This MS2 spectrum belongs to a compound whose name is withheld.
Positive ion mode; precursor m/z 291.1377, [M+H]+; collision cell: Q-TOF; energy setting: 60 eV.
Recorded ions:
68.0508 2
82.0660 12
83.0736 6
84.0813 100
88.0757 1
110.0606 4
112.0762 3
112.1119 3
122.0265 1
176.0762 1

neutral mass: 290.1300
diagnostic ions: 84.0813 = tetrahydropyridinium (piperidine type)
formula: C12H22N2O4S
groups: amide; alcohol; sulfonamide; piperidine
smiles: CCS(=O)(=O)N1CCCC(C(=O)NC2CC(O)C2)C1
